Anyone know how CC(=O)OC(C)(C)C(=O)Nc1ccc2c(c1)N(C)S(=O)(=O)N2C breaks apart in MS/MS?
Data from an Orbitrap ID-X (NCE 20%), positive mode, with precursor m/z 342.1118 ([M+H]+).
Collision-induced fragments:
43.018 7 (C2H3O+)
59.049 22 (C3H7O+)
129.054 11 (C6H9O3+)
175.086 14 (C10H11N2O+)
177.102 7 (C10H13N2O+)
189.102 4 (C11H13N2O+)
190.110 5 (C11H14N2O+)
203.105 3 (C11H13N3O+)
218.129 8 (C12H16N3O+)
254.095 6 (C11H16N3O2S+)
282.090 100 (C12H16N3O3S+)
300.101 2 (C12H18N3O4S+)
